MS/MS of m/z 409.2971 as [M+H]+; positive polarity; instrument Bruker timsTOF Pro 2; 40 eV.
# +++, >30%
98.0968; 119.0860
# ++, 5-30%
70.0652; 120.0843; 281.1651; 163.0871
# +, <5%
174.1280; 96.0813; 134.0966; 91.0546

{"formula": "C25H36N4O", "smiles": "Cc1ccc(CNC(=O)NC(CN(C)C2CCN(C)CC2)c2ccccc2)c(C)c1"}
